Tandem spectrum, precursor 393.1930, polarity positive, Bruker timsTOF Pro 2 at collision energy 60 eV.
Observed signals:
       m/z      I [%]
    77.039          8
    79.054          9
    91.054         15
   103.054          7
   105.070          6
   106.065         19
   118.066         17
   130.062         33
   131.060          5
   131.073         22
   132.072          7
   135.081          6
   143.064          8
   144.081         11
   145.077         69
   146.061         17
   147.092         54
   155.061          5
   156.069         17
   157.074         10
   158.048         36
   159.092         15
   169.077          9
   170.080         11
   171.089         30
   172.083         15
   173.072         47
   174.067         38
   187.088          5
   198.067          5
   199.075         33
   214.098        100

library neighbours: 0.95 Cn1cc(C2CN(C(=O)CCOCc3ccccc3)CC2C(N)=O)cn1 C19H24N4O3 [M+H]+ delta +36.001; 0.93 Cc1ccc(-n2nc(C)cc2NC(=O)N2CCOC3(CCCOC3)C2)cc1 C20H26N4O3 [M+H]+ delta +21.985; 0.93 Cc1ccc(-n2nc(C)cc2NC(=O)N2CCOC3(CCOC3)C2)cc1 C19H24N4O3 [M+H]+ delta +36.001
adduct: [M+H]+
candidate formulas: C19H31ClF2N2S (-1.9 ppm), C22H24N4O3 (+2.3 ppm), C20H21FN8 (-4.1 ppm), C27H24N2O (-8.0 ppm); 91 CHNOPSFCl formulas within 10 ppm
formula: C22H24N4O3
fragments: 214.098 C12H12N3O+, 147.092 C9H11N2+, 145.077 C9H9N2+
diagnostic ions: 91.054 = benzyl/tropylium
smiles: c1cc(-n2nc(C)cc2NC(=O)C(=O)NCCc2ccccc2OC)ccc1C
